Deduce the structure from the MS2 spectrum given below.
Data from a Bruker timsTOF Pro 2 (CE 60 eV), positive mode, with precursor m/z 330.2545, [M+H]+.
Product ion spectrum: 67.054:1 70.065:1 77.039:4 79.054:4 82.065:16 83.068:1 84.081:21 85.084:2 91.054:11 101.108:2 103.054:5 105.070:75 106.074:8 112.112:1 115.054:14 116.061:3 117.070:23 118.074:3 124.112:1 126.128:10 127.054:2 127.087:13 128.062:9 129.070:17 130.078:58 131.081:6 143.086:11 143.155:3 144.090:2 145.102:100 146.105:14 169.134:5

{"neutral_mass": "329.2467", "precursor_ion": "C20H32N3O+", "fragments": "145.102 C11H13+, 130.078 C10H10+, 129.070 C10H9+, 117.070 C9H9+, 115.054 C9H7+, 105.070 C8H9+, 84.081 C5H10N+, 82.065 C5H8N+", "diagnostic_ions": "91.054 = benzyl/tropylium", "formula": "C20H31N3O", "rdbe": "7", "groups": "tertiary amine, urea, benzene ring, pyrrolidine", "smiles": "Cc1ccc2c(c1)C(NC(=O)NCC1CCN(C(C)C)C1)CCC2"}
